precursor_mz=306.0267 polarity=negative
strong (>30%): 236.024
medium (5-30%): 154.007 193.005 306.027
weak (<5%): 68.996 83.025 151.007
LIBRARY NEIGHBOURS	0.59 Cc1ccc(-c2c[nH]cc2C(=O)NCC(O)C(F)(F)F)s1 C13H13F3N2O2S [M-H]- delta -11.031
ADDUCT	[M-H]-
NEUTRAL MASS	307.0335
CANDIDATE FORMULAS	C11H9ClF3N3O2 (+1.4 ppm), C11H6FN5O5 (-4.3 ppm), C13H8F2N3O2P (+5.7 ppm), C9H11FN3O6P (-9.7 ppm); 65 CHNOPSFCl formulas within 10 ppm
FORMULA	C11H9ClF3N3O2
SMILES	OC(CNc1nnc(-c2cccc(Cl)c2)o1)C(F)(F)F
INSTRUMENT	Bruker timsTOF Pro 2
COLLISION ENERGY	stepped 20/40/60 eV
CCS	162.6
